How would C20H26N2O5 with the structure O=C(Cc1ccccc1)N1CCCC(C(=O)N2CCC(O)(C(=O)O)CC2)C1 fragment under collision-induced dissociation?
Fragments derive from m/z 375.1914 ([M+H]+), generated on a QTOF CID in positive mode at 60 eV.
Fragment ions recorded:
• 82.066 → 8,
• 83.049 → 2,
• 84.081 → 100,
• 91.055 → 58,
• 98.061 → 3,
• 99.044 → 4,
• 100.076 → 3,
• 110.060 → 16,
• 112.076 → 73,
• 128.070 → 9,
• 146.081 → 25,
• 158.082 → 4,
• 228.121 → 3
Collision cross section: 189.1
